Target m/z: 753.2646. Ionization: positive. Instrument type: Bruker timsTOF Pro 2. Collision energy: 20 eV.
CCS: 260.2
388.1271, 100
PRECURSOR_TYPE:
[2M+Na]+
State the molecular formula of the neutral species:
C20H19N3O4
Formula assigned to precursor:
C40H38N6NaO8+
Fragment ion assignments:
388.1271 C20H19N3NaO4+
